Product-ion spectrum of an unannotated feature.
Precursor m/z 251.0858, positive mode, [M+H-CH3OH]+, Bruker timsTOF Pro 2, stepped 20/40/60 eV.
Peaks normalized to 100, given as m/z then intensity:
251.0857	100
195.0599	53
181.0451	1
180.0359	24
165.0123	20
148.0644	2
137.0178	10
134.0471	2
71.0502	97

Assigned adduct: [M+H-CH3OH]+. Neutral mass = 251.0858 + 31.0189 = 282.1047 Da.
Searched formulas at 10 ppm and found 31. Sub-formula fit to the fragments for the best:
C13H18N2O3S +3.3 ppm, 100%
C12H20ClFO4 +4.7 ppm, 98%
C7H19N6O2PS +6.9 ppm, 99%
Since C13H18N2O3S explains more fragment intensity than any rival, it was chosen (+3.3 ppm, RDBE 6).
Top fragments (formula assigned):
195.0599 C9H11N2OS+, loss of C3H4O
180.0359 C8H8N2OS+, loss of C4H7O
165.0123 C7H5N2OS+, loss of C5H10O
137.0178 C6H5N2S+, loss of C6H10O2
71.0502 C4H7O+, loss of C8H8N2OS
Parts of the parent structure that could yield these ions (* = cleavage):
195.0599 *CSc1nc2ccc(OC)cc2[nH]1
180.0359 *Sc1nc2ccc(OC)cc2[nH]1
165.0123 *Oc1ccc2nc(S*)[nH]c2c1
Conclusion: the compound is COc1ccc2nc(SCCC(OC)OC)[nH]c2c1, formula C13H18N2O3S.
